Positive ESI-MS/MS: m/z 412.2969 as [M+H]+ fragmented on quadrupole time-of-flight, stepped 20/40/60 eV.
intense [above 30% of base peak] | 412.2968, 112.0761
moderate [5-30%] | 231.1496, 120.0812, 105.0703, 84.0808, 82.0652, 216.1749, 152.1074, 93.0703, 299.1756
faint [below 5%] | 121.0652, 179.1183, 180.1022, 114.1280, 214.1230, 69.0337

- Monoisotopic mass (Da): 411.2886
- Possible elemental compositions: C22H38FN3O3 (-0.2 ppm), C25H37N3O2 (+2.5 ppm), C17H41N5O4S (+4.1 ppm); 34 CHNOPSFCl formulas within 10 ppm
- What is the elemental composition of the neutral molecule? C25H37N3O2
- Key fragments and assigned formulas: 231.1496 C14H19N2O+; 120.0812 C8H10N+; 112.0761 C6H10NO+; 105.0703 C8H9+; 84.0808 C5H10N+
- Proposed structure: CC1CC(C)CN(Cc2ccccc2CNC(=O)C2CCN(C(=O)C3CC3)CC2)C1
